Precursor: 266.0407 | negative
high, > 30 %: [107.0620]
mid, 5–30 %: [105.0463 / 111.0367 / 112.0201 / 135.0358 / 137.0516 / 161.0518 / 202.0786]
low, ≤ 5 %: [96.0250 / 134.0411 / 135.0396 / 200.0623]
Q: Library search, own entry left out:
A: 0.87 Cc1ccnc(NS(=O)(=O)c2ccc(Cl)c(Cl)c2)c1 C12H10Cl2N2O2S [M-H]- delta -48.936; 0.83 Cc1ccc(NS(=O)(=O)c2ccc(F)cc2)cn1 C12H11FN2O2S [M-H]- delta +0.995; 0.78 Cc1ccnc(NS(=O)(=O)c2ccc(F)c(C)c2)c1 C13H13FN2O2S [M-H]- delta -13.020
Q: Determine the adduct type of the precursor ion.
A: [M-H]-
Q: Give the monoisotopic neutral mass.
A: 267.0478
Q: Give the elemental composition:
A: C11H10FN3O2S
Q: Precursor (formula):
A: C11H9FN3O2S-
Q: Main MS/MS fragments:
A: 107.0620 C6H7N2-; 105.0463 C6H5N2-; 96.0250 C5H3FN-
Q: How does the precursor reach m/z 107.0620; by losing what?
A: C5H2FNO2S
Q: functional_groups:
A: sulfonamide; pyridine; aryl fluoride
Q: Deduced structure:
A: Cc1ccnc(NS(=O)(=O)c2cncc(F)c2)c1
Q: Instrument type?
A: Bruker timsTOF Pro 2
Q: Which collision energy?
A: 40 eV
Q: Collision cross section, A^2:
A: 154.7
